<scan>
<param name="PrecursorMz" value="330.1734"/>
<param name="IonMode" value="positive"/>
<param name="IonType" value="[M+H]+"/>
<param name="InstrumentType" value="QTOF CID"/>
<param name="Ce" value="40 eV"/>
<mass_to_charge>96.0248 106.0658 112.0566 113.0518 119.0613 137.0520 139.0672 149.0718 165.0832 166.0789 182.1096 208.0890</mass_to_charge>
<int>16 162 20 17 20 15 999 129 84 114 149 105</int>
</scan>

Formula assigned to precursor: C17H21FN5O+. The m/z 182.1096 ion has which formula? C9H13FN3+. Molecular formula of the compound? C17H20FN5O. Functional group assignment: urea; pyridine; piperazine; aryl fluoride. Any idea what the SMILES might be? CC(NC(=O)N1CCN(c2ncccc2F)CC1)c1cccnc1.
